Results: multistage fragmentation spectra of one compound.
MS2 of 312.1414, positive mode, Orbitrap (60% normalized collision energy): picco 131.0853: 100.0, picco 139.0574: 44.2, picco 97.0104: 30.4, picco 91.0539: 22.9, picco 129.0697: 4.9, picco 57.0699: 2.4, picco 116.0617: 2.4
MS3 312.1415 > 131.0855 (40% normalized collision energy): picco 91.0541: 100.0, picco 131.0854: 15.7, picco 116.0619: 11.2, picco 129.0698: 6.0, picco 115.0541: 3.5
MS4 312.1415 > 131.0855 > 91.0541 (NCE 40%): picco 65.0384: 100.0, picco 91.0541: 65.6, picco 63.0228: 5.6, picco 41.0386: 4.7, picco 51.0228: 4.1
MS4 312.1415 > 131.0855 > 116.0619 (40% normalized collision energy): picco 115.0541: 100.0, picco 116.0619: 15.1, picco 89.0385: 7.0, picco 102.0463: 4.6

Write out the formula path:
C19H22NOS+ -(C9H11NOS)-> C10H11+ -(C3H4)-> C7H7+
C19H22NOS+ -(C9H11NOS)-> C10H11+ -(CH3)-> C9H8+
ADDUCT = [M+H]+
FORMULA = C19H21NOS
SMILES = C1CCCc2scc(C(=O)NC3CCCc4ccccc43)c21
NAME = N-(1,2,3,4-tetrahydronaphthalen-1-yl)-4,5,6,7-tetrahydro-1-benzothiophene-3-carboxamide
